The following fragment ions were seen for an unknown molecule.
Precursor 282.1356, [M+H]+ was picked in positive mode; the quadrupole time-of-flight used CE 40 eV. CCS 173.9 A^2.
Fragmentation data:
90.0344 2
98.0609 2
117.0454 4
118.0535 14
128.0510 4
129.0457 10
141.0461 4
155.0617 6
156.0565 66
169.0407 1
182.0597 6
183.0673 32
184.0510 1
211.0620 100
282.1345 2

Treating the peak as [M+H]+ leaves a neutral of 282.1356 - 1.0073 = 281.1283 Da.
With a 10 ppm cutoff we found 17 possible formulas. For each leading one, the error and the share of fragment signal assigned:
C7H17ClFN9 +1.3 ppm, 51%
C15H15N5O +2.4 ppm, 100%
C10H15F4N5 +7.0 ppm, 49%
C14H19NO5 +7.1 ppm, 56%
C12H21F2NO2S +7.9 ppm, 56%
m/z 141.0461 cannot arise from C14H19NO5, but from C15H15N5O it is readily C9H5N2+.
Formula C15H15N5O matches the most product ion signal (+2.4 ppm, 11 rings plus double bonds).
Which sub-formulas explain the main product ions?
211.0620 C11H7N4O+, loss of pyrrolidine (C4H9N)
183.0673 C10H7N4+, loss of C5H9NO
156.0565 C9H6N3+, loss of C6H10N2O
141.0461 C9H5N2+, loss of C6H11N3O
128.0510 C9H6N+, loss of C6H10N4O
Putative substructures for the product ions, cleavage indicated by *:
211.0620 *C(=O)c1ccc(-n2ncc(C#N)c2N)cc1
183.0673 *c1ccc(-n2ncc(C#N)c2N)cc1
156.0565 *c1ccc(-n2ncc(*)c2N)cc1
Conclusion: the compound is N#Cc1cnn(-c2ccc(C(=O)N3CCCC3)cc2)c1N, formula C15H15N5O.
